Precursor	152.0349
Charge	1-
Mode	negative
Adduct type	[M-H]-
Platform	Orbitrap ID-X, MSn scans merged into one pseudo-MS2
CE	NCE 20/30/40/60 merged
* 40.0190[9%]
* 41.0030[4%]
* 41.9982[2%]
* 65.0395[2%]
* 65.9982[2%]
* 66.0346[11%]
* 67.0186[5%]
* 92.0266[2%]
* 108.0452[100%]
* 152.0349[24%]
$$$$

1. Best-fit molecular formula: C7H7NO3
2. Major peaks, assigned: 108.0452 C6H6NO-
3. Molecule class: Benzenoids > Benzene and substituted derivatives > Benzoic acids and derivatives
4. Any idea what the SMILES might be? Nc1ccc(C(=O)O)c(O)c1
5. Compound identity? 4-Aminosalicylic acid
